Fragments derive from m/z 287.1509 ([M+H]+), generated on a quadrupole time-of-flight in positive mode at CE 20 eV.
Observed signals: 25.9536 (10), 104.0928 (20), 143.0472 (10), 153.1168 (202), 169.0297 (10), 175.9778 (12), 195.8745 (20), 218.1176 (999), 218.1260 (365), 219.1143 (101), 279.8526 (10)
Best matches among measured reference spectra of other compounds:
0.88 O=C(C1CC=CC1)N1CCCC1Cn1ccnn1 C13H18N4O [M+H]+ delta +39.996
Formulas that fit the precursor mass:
C10H21F3N4S (-1.0 ppm), C9H24Cl2N6 (-1.1 ppm), C15H18N4O2 (+2.3 ppm), C14H23ClN2O2 (-4.1 ppm), C10H18F4N4O (+6.8 ppm); 23 CHNOPSFCl formulas within 10 ppm
Predicted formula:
C15H18N4O2
Annotated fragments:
218.1176 C13H16NO2+
Structure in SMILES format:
O=C(Cc1ccccc1O)N1CCCC1Cn1ccnn1
Assigned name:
2-(2-hydroxyphenyl)-1-[(2S)-2-[(1H-1,2,3-triazol-1-yl)methyl]pyrrolidin-1-yl]ethan-1-one
